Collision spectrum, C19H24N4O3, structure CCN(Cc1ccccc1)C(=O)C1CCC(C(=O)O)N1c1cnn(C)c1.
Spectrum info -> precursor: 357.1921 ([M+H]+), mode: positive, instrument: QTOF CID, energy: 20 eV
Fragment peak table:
[112.075:3] [C6H10NO+]  [148.087:7] [C8H10N3+]  [194.093:100] [C9H12N3O2+]  [284.141:5]  [311.189:23] [C18H23N4O+]  [357.193:21] [C19H25N4O3+]
